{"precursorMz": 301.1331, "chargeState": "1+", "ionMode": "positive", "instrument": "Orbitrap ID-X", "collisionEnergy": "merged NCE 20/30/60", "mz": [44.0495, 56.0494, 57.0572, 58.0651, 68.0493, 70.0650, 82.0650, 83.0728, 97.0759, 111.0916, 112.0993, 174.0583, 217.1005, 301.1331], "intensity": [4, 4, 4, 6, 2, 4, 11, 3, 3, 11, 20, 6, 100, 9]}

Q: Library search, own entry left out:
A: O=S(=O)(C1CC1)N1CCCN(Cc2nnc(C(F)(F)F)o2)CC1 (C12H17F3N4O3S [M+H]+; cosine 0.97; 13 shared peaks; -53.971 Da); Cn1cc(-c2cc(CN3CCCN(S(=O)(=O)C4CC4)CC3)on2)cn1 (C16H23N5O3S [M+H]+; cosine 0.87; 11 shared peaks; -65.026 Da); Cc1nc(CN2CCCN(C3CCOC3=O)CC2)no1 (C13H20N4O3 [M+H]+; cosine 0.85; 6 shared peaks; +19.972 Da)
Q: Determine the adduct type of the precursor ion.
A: [M+H]+
Q: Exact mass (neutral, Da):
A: 300.1256
Q: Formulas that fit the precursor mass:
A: C12H26ClO4P (+0.3 ppm), C12H20N4O3S (+0.7 ppm), C11H22ClFN2O4 (+2.0 ppm), C14H21ClF4 (-3.2 ppm), C10H25N2O4PS (-4.8 ppm); 18 CHNOPSFCl formulas within 5 ppm
Q: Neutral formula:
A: C12H20N4O3S
Q: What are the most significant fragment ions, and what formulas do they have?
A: 217.1005 C9H17N2O2S+; 112.0993 C6H12N2+; 82.0650 C5H8N+
Q: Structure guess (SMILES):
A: Cc1nc(CN2CCCN(S(=O)(=O)C3CC3)CC2)no1
Q: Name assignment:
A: 1-(cyclopropanesulfonyl)-4-[(5-methyl-1,2,4-oxadiazol-3-yl)methyl]-1,4-diazepane
